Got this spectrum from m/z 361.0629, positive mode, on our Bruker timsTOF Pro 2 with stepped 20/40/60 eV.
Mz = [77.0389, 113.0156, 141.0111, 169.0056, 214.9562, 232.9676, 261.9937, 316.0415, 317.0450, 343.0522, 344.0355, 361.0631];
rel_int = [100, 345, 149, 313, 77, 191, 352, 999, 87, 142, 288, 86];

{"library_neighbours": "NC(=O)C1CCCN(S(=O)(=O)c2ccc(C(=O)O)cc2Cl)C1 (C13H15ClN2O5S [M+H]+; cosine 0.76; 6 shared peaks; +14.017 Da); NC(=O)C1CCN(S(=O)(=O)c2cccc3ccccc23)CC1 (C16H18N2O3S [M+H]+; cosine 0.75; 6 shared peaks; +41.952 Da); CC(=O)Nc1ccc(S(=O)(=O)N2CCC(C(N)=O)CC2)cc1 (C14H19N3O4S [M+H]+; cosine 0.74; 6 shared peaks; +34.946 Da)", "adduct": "[M+H]+", "neutral_mass": "360.0547", "candidate_formulas": "C14H17ClN2O5S (+2.6 ppm), C8H9F5N8OS (+4.5 ppm), C13H6F2N8O3 (+7.0 ppm), C11H17FO10S (+8.3 ppm); 154 CHNOPSFCl formulas within 10 ppm", "formula": "C14H17ClN2O5S", "neutral_losses": "H3N (ammonia) to 344.0355, CH3NO (formamide (or NH3 + CO)) to 316.0415", "diagnostic_ions": "77.0389 = phenyl", "rdbe": "7", "smiles": "Cc1c(C(=O)O)cc(Cl)cc1S(=O)(=O)N1CCC(C(N)=O)CC1"}
